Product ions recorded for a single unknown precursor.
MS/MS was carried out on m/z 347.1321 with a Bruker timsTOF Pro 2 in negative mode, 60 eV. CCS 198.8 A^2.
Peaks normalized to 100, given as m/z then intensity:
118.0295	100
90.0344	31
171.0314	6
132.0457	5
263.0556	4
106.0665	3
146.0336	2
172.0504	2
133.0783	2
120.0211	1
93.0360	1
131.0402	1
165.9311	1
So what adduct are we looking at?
[M-H]-
Chemical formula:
C17H18F2N4O2
Known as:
N-[(1,3-benzoxazol-2-yl)methyl]-5-(difluoromethyl)-1-(2-methylpropyl)-1H-pyrazole-4-carboxamide
Best-matching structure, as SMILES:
CC(C)Cn1ncc(C(=O)NCc2nc3ccccc3o2)c1C(F)F
